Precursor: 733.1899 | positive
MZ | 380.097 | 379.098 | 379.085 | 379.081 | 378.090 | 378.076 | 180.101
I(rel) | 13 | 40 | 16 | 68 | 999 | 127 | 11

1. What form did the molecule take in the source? [2M+Na]+
2. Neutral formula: C15H18FN3O4S
3. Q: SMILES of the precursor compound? CNS(=O)(=O)C1CCN(C(=O)c2cc3c(cc2F)NC(=O)CC3)C1
4. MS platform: Bruker timsTOF Pro 2
5. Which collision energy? 20 eV
